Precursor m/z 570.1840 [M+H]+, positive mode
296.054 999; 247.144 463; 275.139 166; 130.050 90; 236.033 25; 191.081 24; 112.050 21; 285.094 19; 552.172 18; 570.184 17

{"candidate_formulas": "C19H33F2NO16 (0.0 ppm), C15H34F2N9O6PS2 (-2.1 ppm), C26H27F4N3O7 (-3.1 ppm), C22H32ClF4N7S2 (-3.2 ppm); 292 CHNOPSFCl formulas within 5 ppm", "formula": "C26H27F4N3O7", "fragments": "296.054 C11H10F4NO4+, 275.139 C15H19N2O3+, 247.144 C14H19N2O2+", "class": "Organic acids and derivatives > Peptidomimetics > Hybrid peptides", "groups": "carboxylic acid, amide, ketone, benzene ring, aryl fluoride", "smiles": "CC(NC(=O)C(=O)Nc1ccccc1C(C)(C)C)C(=O)NC(CC(=O)O)C(=O)COc1c(F)c(F)cc(F)c1F", "name": "Emricasan", "instrument": "Orbitrap ID-X", "collision_energy": "NCE 15%"}
